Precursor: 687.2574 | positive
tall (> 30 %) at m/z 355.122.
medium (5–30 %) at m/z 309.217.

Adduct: [2M+Na]+
Formula: C18H18F2N2O2
Precursor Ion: C36H36F4N4NaO4+
Groups: amide; methoxy; benzene ring; pyridine; pyrrolidine; aryl fluoride
Smiles: COc1ccc(CC(=O)N2CCCC2c2ccc(F)c(F)c2)nc1
Instrument: Bruker timsTOF Pro 2
Collision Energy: 20/40/60 eV combined
Ccs: 289.0
